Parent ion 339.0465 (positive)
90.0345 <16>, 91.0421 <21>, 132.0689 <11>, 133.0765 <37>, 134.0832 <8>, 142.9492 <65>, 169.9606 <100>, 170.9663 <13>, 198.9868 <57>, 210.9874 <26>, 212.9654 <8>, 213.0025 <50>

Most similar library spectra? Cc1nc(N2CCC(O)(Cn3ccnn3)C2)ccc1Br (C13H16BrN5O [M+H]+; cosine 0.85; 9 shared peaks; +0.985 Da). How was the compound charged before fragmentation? [M+H]+. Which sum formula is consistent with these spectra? C13H15BrN4O2. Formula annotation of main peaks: 213.0025 C8H10BrN2+; 210.9874 C8H8BrN2+; 198.9868 C7H8BrN2+; 169.9606 C6H5BrN+; 133.0765 C8H9N2+; 132.0689 C8H8N2+; 91.0421 C6H5N+; 90.0345 C6H4N+. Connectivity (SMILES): Cc1nnc(C2CN(c3ccc(Br)c(C)n3)CCO2)o1. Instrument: Bruker timsTOF Pro 2. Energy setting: 60 eV.
